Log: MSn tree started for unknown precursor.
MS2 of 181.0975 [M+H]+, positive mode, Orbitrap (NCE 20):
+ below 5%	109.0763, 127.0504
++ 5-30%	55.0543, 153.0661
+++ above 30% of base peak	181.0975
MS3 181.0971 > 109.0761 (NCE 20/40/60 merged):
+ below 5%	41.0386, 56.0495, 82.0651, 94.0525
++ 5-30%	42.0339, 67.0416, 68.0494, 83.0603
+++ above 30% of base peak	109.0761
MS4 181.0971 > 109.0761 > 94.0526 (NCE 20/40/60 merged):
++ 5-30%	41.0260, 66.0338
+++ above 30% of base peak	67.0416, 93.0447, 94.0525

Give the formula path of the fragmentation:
C9H13N2O2+ -(C3H4O2)-> C6H9N2+ -(CH3)-> C5H6N2+
FORMULA	C9H12N2O2
SMILES	Cn1ncc(C2CCC2)c1C(=O)O
NAME	4-cyclobutyl-1-methyl-1H-pyrazole-5-carboxylic acid
